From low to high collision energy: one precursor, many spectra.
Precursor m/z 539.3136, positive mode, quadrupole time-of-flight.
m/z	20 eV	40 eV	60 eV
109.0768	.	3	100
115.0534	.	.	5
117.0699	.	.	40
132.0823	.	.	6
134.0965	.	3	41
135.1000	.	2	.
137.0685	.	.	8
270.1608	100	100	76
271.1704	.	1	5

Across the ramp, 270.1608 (C16H20N3O+) is the base peak at the low end and 109.0768 (C6H9N2+) at the high end.
adduct	[2M+H]+
formula	C16H19N3O
smiles	Cc1n[nH]c(C)c1CC(=O)N1Cc2ccccc2C1C
name	2-(3,5-dimethyl-1H-pyrazol-4-yl)-1-(1-methyl-2,3-dihydro-1H-isoindol-2-yl)ethan-1-one
